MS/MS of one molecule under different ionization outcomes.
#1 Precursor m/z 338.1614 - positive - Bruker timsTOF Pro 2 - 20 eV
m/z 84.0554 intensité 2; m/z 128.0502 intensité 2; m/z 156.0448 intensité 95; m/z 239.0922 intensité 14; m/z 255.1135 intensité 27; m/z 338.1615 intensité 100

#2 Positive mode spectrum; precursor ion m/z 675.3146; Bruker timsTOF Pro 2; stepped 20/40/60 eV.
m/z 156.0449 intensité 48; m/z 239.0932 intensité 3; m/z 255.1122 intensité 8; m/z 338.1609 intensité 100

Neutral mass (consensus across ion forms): 337.1541 from 338.1614 as [M+H]+; 337.1537 from 675.3146 as [2M+H]+
Q: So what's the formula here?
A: C18H19N5O2
Q: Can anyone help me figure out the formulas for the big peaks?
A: from the [M+H]+ precursor, 255.1135 C15H15N2O2+; 156.0448 C10H6NO+
Q: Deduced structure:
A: COC1CC(c2nncn2C)N(C(=O)c2cncc3ccccc23)C1
